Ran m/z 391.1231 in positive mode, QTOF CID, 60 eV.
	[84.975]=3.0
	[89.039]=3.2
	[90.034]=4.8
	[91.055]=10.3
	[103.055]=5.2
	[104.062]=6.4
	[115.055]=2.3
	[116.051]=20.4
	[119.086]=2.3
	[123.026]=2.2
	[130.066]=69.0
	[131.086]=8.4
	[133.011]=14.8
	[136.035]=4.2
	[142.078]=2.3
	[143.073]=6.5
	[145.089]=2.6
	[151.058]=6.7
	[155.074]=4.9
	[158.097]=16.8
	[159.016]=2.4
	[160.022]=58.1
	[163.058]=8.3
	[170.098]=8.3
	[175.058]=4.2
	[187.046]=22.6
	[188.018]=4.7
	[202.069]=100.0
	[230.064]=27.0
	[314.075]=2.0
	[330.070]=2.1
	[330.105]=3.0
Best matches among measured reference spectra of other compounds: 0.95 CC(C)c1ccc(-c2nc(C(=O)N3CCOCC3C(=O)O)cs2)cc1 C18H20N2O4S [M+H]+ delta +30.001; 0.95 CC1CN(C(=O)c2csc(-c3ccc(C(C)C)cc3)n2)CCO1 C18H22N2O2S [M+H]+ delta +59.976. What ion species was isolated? [M+H]+. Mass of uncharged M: 390.1150. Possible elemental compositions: C16H13F3N8O (-1.6 ppm), C21H18N4O2S (+2.0 ppm), C15H20F2N4O4S (-3.9 ppm), C13H19FN6O5S (+9.4 ppm); 158 CHNOPSFCl formulas within 10 ppm. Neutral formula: C21H18N4O2S. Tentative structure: CC(C)c1ccc(-c2nc(C(=O)Nc3cccc(-c4nnco4)c3)cs2)cc1.
